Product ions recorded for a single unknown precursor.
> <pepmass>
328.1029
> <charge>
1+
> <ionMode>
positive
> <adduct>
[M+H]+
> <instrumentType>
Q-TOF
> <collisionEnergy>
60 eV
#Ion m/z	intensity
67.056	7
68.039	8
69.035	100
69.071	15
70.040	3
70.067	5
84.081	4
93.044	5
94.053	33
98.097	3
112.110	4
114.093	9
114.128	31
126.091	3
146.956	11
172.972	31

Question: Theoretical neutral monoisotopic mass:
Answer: 327.0946
Question: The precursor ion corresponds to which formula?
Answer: C14H23BrN3O+
Question: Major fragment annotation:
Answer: 172.972 C5H6BrN2+; 114.128 C7H16N+; 94.053 C5H6N2+; 69.071 C5H9+; 69.035 C4H5O+
Question: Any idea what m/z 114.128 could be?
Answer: C7H16N+
Question: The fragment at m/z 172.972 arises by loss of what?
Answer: C9H17NO
Question: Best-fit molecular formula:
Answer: C14H22BrN3O
Question: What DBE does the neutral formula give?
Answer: 5
Question: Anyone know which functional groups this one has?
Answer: amide, pyrazole, aryl bromide
Question: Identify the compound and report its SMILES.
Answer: CCN(CCC1CC1)C(=O)CC(C)n1cc(Br)cn1
Question: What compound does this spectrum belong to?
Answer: 3-(4-bromo-1H-pyrazol-1-yl)-N-(2-cyclopropylethyl)-N-ethylbutanamide
